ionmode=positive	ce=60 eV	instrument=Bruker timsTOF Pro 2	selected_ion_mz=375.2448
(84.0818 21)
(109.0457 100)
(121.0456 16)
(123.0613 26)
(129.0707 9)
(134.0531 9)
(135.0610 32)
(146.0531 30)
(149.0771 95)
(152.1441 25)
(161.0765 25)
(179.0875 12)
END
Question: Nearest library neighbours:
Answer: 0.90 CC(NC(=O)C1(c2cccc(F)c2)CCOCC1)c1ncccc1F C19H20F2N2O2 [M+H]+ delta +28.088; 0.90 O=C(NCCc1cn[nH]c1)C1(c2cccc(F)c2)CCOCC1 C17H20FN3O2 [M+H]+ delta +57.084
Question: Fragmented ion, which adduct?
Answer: [M+H]+
Question: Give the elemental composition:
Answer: C22H31FN2O2
Question: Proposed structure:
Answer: O=C(NC1CCN(C2CCCC2)CC1)C1(c2cccc(F)c2)CCOCC1
Question: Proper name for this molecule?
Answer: N-(1-cyclopentylpiperidin-4-yl)-4-(3-fluorophenyl)oxane-4-carboxamide
